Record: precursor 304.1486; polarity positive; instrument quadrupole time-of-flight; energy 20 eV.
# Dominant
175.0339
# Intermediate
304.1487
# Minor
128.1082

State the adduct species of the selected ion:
[M+H]+
What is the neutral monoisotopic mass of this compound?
303.1405
Proposed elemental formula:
C16H21N3OS
Which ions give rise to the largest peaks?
175.0339 C9H7N2S+
Annotation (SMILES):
N1(Cc2cnc(-c3ccccn3)s2)CCC(CO)CC1C
Name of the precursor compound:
[(2S,4S)-2-methyl-1-{[2-(pyridin-2-yl)-1,3-thiazol-5-yl]methyl}piperidin-4-yl]methanol
